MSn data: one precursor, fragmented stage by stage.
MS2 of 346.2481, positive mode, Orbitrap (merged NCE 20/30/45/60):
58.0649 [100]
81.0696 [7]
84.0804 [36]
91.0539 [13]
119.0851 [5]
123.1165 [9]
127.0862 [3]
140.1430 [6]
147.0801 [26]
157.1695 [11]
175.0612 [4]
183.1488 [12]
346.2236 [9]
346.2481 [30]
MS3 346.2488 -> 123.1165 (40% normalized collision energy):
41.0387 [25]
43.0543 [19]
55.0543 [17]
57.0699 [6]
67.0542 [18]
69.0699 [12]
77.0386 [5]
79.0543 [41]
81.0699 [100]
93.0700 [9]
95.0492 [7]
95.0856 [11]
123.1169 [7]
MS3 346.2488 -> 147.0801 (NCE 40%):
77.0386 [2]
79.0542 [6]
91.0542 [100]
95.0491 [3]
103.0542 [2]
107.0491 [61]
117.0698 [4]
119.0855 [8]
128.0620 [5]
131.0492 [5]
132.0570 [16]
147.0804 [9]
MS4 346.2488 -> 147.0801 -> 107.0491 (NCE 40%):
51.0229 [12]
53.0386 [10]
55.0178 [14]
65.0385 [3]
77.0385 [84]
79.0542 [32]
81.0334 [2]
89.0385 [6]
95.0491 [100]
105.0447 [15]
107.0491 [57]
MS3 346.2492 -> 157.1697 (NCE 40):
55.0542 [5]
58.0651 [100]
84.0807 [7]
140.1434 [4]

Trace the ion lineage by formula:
C20H32N3O2+ -(C11H17N3O2)-> C9H15+
C20H32N3O2+ -(C10H21N3O)-> C10H11O+ -(C3H4)-> C7H7O+
C20H32N3O2+ -(C11H11NO2)-> C9H21N2+
{"adduct": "[M+H]+", "formula": "C20H31N3O2", "smiles": "CC1(C)CC(NC(=O)NC2CCCOc3ccccc32)CC(C)(C)N1"}
